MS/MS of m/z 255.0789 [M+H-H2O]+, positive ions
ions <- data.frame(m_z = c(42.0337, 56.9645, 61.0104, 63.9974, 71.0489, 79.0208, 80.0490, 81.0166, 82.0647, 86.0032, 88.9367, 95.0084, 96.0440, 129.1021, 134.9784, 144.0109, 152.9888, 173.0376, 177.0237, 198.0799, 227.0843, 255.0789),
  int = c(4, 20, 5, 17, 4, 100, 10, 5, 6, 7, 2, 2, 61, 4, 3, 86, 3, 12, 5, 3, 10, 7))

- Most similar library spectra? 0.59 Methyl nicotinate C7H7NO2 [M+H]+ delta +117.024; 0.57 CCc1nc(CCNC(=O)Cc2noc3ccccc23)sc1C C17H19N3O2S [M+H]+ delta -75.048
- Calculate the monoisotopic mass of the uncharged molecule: 272.0831
- Formula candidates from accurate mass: C6H17ClN6O2S (-0.1 ppm), C14H13ClN4 (-2.5 ppm), C11H16N2O4S (-3.3 ppm), C15H8N6 (+4.2 ppm), C11H13FN2O5 (+4.9 ppm); 20 CHNOPSFCl formulas within 5 ppm
- Formula: C11H16N2O4S
- Any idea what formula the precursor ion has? C11H15N2O3S+
- Fragment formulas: 227.0843 C10H15N2O2S+; 173.0376 C6H9N2O2S+; 144.0109 C5H6NO2S+; 96.0440 C5H6NO+; 80.0490 C5H6N+
- Mass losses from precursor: CO (carbon monoxide) to 227.0843
- Please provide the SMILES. Cn1ccc(S(=O)(=O)N2CCC(C(=O)O)CC2)c1
- Instrument: Orbitrap ID-X
- Which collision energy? stepped or merged NCE 20/30/60
